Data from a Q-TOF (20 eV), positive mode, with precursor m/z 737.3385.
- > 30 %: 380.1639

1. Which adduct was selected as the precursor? [2M+Na]+
2. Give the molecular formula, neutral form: C21H24FNO3
3. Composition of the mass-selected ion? C42H48F2N2NaO6+
